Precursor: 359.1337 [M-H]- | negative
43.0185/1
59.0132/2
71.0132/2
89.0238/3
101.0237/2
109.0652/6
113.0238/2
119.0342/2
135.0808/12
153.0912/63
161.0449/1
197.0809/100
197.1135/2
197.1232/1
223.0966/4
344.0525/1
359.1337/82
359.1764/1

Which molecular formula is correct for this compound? C16H24O9
Molecule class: Prenol lipids / Terpene glycosides
What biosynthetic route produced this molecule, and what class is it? Terpenoids; Monoterpenoids; Iridoids monoterpenoids
Detected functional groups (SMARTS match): carboxylic acid, alcohol, glycoside
SMILES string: CC1CCC2C(C(=O)O)=COC(OC3OC(CO)C(O)C(O)C3O)C12
Which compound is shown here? 8-Epideoxyloganic acid
MS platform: Orbitrap ID-X
Collision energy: NCE 20
